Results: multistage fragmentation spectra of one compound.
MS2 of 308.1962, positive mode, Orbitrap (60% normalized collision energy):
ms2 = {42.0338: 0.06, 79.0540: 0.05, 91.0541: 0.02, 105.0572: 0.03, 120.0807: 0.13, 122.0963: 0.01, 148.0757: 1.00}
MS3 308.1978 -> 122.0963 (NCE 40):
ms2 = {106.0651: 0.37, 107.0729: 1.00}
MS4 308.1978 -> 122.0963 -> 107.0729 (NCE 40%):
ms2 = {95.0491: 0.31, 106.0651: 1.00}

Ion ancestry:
C16H26N3O3+ -(C8H14N2O3)-> C8H12N+ -(CH3)-> C7H9N+
1. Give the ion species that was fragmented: [M+H]+
2. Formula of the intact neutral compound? C16H25N3O3
3. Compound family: Benzene and substituted derivatives / Benzoic acids and derivatives
4. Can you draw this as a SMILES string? CN(C)c1ccc(C(=O)NCCCCCCC(=O)NO)cc1
